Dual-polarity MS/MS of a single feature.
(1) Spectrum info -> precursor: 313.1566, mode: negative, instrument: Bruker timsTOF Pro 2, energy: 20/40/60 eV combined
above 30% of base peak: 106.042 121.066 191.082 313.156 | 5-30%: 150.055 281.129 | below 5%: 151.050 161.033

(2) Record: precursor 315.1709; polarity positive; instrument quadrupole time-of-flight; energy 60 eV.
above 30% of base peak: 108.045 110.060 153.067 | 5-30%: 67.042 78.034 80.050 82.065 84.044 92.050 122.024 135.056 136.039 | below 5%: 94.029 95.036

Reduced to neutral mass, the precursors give 314.1639 from 313.1566 as [M-H]-, 314.1636 from 315.1709 as [M+H]+.
FORMULA	C18H22N2O3
FRAGMENTS	from the [M+H]+ precursor, 153.067 C7H9N2O2+, 110.060 C6H8NO+, 108.045 C6H6NO+, 80.050 C5H6N+, 78.034 C5H4N+
SMILES	COc1ccccc1CC(C)(C)NC(=O)c1ccc(=O)n(C)c1
NAME	N-[1-(2-methoxyphenyl)-2-methylpropan-2-yl]-1-methyl-6-oxo-1,6-dihydropyridine-3-carboxamide
